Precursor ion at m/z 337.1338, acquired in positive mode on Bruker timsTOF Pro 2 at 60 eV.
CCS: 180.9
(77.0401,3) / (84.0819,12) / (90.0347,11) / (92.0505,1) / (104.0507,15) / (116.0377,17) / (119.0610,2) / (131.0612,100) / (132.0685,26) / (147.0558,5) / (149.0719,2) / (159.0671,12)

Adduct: [M+H]+
Formula: C15H20N4O3S
Diagnostic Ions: 84.0819 = tetrahydropyridinium (piperidine type); 77.0401 = phenyl
Groups: amide; sulfonamide; benzene ring; piperidine; imidazole
Name: N-methyl-1-[(1-methyl-1H-1,3-benzodiazol-5-yl)sulfonyl]piperidine-2-carboxamide
Smiles: c1c(S(=O)(=O)N2CCCCC2C(=O)NC)ccc2c1ncn2C
